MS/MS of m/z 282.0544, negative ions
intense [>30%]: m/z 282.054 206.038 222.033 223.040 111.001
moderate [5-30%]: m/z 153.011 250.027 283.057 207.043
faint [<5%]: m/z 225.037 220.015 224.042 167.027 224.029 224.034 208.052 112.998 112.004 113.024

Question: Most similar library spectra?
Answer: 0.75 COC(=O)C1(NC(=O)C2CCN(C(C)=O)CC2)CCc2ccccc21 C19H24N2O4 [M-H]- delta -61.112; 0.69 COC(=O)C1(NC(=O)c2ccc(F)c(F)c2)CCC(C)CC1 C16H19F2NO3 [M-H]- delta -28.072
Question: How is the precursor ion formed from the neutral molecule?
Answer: [M-H]-
Question: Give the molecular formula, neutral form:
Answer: C13H14ClNO4
Question: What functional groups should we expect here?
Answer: ester, amide, methoxy, benzene ring, aryl chloride
Question: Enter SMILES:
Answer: C1(NC(=O)c2ccc(Cl)cc2)(C(=O)OC)CCOC1
Question: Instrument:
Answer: Bruker timsTOF Pro 2
Question: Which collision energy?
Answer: 20/40/60 eV combined
Question: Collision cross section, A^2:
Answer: 163.8
